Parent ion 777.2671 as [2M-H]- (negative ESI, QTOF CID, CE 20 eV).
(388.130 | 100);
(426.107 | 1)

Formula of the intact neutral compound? C22H19N3O4. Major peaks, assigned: 388.130 C22H18N3O4-.
